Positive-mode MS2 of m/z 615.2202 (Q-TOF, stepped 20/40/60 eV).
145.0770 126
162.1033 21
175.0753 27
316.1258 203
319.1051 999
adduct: [2M+Na]+
formula: C17H16N2O3
smiles: O=C1CC(CNC(=O)c2cccc(O)c2)c2ccccc2N1
